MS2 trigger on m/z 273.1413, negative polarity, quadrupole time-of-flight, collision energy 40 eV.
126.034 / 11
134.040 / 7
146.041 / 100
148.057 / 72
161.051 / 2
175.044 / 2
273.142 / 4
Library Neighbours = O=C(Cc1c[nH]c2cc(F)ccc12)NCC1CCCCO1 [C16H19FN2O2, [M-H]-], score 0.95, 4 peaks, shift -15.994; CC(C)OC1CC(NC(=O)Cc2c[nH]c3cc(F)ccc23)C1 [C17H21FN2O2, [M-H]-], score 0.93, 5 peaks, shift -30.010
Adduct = [M-H]-
Candidate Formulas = C16H19FN2O (+1.6 ppm), C14H24FO2P (-4.4 ppm), C6H20F2N8S (-5.1 ppm), C8H18N8O3 (-5.9 ppm), C11H19F5N2 (+6.3 ppm); 15 CHNOPSFCl formulas within 10 ppm
Formula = C16H19FN2O
Rdbe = 8
Smiles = CC(C)C1(NC(=O)Cc2c[nH]c3cc(F)ccc23)CC1
